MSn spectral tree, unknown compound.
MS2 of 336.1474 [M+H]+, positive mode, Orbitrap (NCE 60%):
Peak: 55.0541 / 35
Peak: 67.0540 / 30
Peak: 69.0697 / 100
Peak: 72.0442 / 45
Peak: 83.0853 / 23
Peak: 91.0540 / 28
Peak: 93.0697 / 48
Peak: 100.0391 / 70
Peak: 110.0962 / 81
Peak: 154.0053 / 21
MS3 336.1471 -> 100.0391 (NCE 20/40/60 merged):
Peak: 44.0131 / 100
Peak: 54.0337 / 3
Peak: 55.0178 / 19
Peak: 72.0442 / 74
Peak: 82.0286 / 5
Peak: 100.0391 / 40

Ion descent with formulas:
C17H23ClN3O2+ -(C13H17ClN2)-> C4H6NO2+
Q: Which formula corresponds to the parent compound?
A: C17H22ClN3O2
Q: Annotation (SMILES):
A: O=C(CCC(=O)NN=C1CCCC1CC)Nc1ccccc1Cl
